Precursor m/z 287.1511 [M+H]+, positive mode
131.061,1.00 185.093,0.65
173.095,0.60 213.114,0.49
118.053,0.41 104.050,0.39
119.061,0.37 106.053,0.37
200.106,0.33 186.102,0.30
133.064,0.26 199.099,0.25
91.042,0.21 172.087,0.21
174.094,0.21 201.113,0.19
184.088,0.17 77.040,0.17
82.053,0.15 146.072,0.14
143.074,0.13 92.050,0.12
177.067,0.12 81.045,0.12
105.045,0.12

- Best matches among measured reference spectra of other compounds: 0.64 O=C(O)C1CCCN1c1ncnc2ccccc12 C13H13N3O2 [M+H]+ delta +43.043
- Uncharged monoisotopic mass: 286.1430
- Possible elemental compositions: C13H23N2O3P (-2.8 ppm), C15H18N4O2 (+3.0 ppm), C10H24FN2O4P (-6.8 ppm), C10H18F4N4O (+7.5 ppm); 23 CHNOPSFCl formulas within 10 ppm
- what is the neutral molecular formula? C15H18N4O2
- Give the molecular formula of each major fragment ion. 213.114 C12H13N4+, 201.113 C11H13N4+, 199.099 C11H11N4+, 186.102 C11H12N3+, 184.088 C11H10N3+, 172.087 C10H10N3+, 104.050 C7H6N+, 91.042 C6H5N+
- Which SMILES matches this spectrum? C1CC1c1n[nH]c(-c2ccc(NCC(=O)OCC)cc2)n1
- MS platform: Bruker timsTOF Pro 2
- Collision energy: 60 eV
- Collision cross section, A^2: 177.3
